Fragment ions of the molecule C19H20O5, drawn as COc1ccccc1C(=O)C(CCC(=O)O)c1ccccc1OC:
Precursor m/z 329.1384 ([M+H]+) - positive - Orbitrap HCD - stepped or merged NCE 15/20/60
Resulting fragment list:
<mz_array>91.0541 135.0440 147.0804 175.0755 203.0703 265.1220 293.1173 311.1278</mz_array>
<intensity_array>31.8 63.7 22.0 93.5 16.3 100.0 15.5 45.3</intensity_array>
<assignment>"C7H7+" "C8H7O2+" "C10H11O+" "C11H11O2+" "C12H11O3+" "C18H17O2+" "C19H17O3+" "C19H19O4+"</assignment>
